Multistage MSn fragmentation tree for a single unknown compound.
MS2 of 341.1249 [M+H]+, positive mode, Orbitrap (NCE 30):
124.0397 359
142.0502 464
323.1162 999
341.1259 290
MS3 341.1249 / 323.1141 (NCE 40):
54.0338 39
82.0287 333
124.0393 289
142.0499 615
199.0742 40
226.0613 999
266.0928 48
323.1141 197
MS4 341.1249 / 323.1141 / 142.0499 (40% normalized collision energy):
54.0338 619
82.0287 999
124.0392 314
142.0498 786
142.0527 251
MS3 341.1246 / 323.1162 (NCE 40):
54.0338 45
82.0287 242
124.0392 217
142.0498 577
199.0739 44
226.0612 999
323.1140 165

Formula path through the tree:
C17H17N4O4+, minus H2O gives C17H15N4O3+
C17H17N4O4+, minus H2O gives C17H15N4O3+
Q: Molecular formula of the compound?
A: C17H16N4O4
Q: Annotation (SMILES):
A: c1cc(NC(=O)c2c(C)noc2C)cc(-n2ncc(C(=O)O)c2C)c1
